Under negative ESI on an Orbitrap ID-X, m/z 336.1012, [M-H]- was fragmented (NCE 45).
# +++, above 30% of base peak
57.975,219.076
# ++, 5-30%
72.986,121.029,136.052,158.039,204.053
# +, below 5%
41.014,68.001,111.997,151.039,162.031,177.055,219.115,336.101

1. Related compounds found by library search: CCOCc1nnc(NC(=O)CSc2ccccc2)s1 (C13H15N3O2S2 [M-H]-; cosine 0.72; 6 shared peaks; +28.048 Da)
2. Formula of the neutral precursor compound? C15H19N3O4S
3. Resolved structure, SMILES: n1nc(COCC)sc1NC(=O)Cc1ccc(OC)c(OC)c1
